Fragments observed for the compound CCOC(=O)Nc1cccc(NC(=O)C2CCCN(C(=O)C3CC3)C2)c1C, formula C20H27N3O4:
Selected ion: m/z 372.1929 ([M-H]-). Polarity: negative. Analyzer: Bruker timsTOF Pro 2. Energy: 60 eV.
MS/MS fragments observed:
283.147 / 2; 258.125 / 4; 219.115 / 10;
211.088 / 6; 147.057 / 100; 110.062 / 56;
85.030 / 6; 84.045 / 10; 83.050 / 13
CCS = 201.6
